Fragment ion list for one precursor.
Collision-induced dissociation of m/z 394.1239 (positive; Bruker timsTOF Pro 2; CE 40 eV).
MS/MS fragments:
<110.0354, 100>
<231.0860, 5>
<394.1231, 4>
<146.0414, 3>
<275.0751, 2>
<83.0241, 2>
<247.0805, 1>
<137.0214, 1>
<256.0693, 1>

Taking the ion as [M+H]+, the neutral mass is 394.1239 - 1.0073 = 393.1166 Da.
Candidates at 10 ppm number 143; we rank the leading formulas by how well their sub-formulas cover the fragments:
C12H20ClN7O6 +0.7 ppm, 100%
C11H20N7O7P +1.1 ppm, 100%
C16H14F3N7O2 +1.3 ppm, 100%
C13H15F4N7O3 -1.6 ppm, 100%
Peak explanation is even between C16H14F3N7O2 and C12H20ClN7O6. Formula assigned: C16H14F3N7O2 (+1.3 ppm, RDBE 12).
Product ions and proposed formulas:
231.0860 C9H10F3N4+, loss of C7H5N3O2
146.0414 C6H6F2NO+, loss of C10H9FN6O
110.0354 C4H4N3O+, loss of C12H11F3N4O
Fragments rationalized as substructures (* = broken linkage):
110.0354 *C(=O)c1ncn(C)n1
Best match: Cn1cnc(C(=O)N2CCC(c3nc(-c4ccccn4)no3)(C(F)(F)F)C2)n1 [C16H14F3N7O2]
